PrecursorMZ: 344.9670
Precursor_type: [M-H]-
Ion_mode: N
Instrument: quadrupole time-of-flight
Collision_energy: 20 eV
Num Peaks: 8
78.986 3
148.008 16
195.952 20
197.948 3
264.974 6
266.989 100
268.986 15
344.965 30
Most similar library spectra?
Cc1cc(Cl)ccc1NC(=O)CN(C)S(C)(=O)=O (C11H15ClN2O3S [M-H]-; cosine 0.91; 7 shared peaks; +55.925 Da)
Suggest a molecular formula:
C10H11BrN4O3S
Formula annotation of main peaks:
266.989 C9H8BrN4O-, 264.974 C9H6BrN4O-, 195.952 C6H3BrN3-, 148.008 C4H6NO3S-
Degree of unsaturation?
7
Substructure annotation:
amide; nitrile; sulfonamide; pyridine; aryl bromide
Which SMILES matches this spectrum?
CN(CC(=O)Nc1ccc(Br)c(C#N)n1)S(C)(=O)=O
